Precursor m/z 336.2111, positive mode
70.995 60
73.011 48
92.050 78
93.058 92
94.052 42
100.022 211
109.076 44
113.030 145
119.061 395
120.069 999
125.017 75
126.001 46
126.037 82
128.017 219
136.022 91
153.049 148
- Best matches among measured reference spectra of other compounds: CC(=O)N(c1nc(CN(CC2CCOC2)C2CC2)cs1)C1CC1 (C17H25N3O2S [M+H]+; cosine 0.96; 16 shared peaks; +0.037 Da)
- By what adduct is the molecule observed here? [M+H]+
- Provide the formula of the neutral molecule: C18H29N3OS
- Product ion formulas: 153.049 C7H9N2S+, 136.022 C7H6NS+, 100.022 C4H6NS+
- Which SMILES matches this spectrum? C1CCCCC1CC(C)NCc1csc(N(C(C)=O)C2CC2)n1
- Which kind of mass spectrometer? Bruker timsTOF Pro 2
- Collision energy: 60 eV
- Collision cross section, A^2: 185.0
